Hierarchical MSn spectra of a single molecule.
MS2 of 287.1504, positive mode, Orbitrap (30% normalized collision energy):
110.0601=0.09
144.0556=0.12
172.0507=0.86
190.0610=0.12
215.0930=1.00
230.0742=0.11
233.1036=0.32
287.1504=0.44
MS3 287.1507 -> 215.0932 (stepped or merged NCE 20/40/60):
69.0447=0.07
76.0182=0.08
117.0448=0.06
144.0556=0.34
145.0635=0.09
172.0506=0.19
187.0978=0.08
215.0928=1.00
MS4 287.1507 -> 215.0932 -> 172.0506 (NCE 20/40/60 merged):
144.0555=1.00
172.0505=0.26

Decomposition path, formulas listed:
C15H19N4O2+ -(C4H8O)-> C11H11N4O+ -(C2H5N)-> C9H6N3O+
1. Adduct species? [M+H]+
2. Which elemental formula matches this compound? C15H18N4O2
3. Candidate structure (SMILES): CC1CCOCCN1C(=O)c1ccnc(-n2cccn2)c1
